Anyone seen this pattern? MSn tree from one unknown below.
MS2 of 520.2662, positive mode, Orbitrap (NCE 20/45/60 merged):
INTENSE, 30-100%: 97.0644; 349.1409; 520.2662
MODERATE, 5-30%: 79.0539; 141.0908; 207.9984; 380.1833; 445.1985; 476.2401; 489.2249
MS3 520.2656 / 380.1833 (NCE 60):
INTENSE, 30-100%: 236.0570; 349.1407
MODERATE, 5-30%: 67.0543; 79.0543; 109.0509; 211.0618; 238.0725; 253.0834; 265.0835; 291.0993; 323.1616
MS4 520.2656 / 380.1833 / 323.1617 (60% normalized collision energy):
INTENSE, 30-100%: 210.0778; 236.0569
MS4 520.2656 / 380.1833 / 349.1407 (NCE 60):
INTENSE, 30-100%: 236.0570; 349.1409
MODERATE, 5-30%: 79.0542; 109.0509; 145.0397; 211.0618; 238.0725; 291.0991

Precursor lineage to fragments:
C27H34N7O4+, minus C8H12O2 gives C19H22N7O2+, minus C2H3NO gives C17H19N6O+
C27H34N7O4+, minus C8H12O2 gives C19H22N7O2+, minus CH5N gives C18H17N6O2+
adduct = [M+H]+
formula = C27H33N7O4
class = Benzene and substituted derivatives / N-phenylureas
smiles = CNC(=O)Nc1ccc(-c2nc(N3CC4CCC(C3)O4)c3cnn(C4CCC5(CC4)OCCO5)c3n2)cc1
